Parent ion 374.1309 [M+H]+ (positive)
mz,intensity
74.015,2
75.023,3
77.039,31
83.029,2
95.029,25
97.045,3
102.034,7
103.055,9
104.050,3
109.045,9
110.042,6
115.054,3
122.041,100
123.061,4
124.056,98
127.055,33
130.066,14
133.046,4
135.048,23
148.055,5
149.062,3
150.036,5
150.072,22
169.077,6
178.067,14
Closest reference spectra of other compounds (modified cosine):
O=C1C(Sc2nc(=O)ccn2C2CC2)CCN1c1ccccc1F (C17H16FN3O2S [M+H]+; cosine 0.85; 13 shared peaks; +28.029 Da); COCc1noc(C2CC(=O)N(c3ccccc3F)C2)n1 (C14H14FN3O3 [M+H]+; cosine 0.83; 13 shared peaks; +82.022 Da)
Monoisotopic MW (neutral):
373.1227
Possible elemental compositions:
C13H27NO7S2 (+2.0 ppm), C22H16FN3O2 (+2.6 ppm), C9H20F5N5O3S (+7.8 ppm), C12H20FN9S2 (-8.3 ppm), C13H26Cl2FN5S (-9.1 ppm); 103 CHNOPSFCl formulas within 10 ppm
So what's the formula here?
C22H16FN3O2
Structure, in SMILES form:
C1C(=O)N(c2ccccc2F)CC1c1nc(-c2ccc3ccccc3c2)no1
MS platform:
Bruker timsTOF Pro 2
Collision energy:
60 eV
CCS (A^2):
193.1
